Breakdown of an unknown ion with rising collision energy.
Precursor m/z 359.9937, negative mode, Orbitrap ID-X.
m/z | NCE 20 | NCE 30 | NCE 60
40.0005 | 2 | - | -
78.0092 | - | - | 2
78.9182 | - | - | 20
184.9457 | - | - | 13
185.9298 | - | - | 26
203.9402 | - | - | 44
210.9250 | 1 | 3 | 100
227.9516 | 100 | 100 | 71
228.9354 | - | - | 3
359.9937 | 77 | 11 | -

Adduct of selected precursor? [M-H]-. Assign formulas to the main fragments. 78.9182 Br-. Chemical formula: C10H12BrN5O5. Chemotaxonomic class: Nucleosides, nucleotides, and analogues / Purine nucleosides. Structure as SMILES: Nc1nc(=O)c2nc(Br)n(C3OC(CO)C(O)C3O)c2[nH]1. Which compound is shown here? 8-Bromoguanosine.
